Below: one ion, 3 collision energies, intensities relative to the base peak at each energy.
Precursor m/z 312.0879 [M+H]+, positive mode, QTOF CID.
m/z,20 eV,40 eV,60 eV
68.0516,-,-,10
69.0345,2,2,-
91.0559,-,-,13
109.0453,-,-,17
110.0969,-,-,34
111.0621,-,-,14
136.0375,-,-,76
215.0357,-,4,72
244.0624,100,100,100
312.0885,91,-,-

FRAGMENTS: 244.0624 C8H13F3NO2S+, 215.0357 C7H10F3O2S+, 136.0375 C5H5F3N+, 110.0969 C7H12N+, 68.0516 C4H6N+
FORMULA: C12H16F3NO3S
SMILES: O=C(C1CC1)N1CC2C(C(F)(F)F)(CCCS2(=O)=O)C1
